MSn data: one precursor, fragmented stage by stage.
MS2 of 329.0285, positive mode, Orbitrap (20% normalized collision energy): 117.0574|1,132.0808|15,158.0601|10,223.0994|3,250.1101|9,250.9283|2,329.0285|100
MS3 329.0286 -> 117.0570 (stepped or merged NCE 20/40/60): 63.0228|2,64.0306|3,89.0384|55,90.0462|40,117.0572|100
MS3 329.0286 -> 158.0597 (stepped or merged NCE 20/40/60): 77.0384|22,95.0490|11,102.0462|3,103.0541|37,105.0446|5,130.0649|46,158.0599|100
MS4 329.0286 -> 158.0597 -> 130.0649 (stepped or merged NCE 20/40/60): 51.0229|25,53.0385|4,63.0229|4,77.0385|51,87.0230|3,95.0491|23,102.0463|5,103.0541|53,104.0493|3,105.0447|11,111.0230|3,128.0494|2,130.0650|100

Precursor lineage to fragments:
C16H14BrN2O+ -(C8H7BrNO)-> C8H7N+
C16H14BrN2O+ -(C6H6BrN)-> C10H8NO+ -(CO)-> C9H8N+
ADDUCT	[M+H]+
FORMULA	C16H13BrN2O
SMILES	Cc1ccc(C2C=NN(c3ccc(Br)cc3)C2=O)cc1
